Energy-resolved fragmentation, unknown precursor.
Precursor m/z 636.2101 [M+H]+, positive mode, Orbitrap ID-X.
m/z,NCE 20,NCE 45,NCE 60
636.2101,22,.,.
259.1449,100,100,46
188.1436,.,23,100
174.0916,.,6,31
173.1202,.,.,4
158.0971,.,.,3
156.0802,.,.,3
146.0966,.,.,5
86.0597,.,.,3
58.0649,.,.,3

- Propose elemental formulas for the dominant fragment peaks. 188.1436 C13H18N+; 174.0916 C11H12NO+
- What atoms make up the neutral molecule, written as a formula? C29H32F3N5O6S
- Report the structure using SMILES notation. Cc1cc(N2C(=O)NC(=O)C2(C)C)cc(C)c1CCS(=O)(=O)N1CCC2(CC1)N=C(c1ccc(OC(F)(F)F)cc1)NC2=O
